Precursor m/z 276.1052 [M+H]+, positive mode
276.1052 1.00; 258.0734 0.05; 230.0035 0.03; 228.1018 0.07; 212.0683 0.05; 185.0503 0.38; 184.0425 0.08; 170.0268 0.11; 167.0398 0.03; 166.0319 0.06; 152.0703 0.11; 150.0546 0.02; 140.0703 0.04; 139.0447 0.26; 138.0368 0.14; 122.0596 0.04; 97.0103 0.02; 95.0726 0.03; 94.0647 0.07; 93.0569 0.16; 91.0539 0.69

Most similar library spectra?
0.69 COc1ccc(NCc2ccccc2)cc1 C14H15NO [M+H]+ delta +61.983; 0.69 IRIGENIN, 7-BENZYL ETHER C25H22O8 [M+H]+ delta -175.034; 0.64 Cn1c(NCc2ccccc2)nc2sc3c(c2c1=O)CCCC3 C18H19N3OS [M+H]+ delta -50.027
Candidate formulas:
C15H17NO2S (-0.3 ppm), C9H16F3NO5 (-0.5 ppm), C6H19FN5O2PS (-0.7 ppm); 13 CHNOPSFCl formulas within 5 ppm
Write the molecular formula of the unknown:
C15H17NO2S
Main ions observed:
185.0503 C8H11NO2S+, 139.0447 C7H9NS+, 91.0539 C7H7+
Structure, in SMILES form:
COc1cc(C)nc(OC)c1SCc1ccccc1
Instrument:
Orbitrap ID-X
Which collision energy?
merged NCE 20/30/60
